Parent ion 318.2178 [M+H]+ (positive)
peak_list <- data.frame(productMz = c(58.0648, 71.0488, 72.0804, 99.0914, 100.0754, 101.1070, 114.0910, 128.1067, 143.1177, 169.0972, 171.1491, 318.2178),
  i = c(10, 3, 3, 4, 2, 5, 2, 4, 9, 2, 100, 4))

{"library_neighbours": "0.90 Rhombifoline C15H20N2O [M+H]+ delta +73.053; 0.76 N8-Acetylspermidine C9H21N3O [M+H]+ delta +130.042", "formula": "C18H27N3O2", "fragments": "171.1491 C9H19N2O+; 143.1177 C7H15N2O+; 128.1067 C7H14NO+; 101.1070 C5H13N2+; 99.0914 C5H11N2+; 72.0804 C4H10N+; 71.0488 C4H7O+; 58.0648 C3H8N+", "smiles": "O=C(Nc1ccc(C)c(C)c1)N1CCCN(C2CCOC2)CC1", "instrument": "Orbitrap ID-X", "collision_energy": "NCE 15/20/60 merged"}
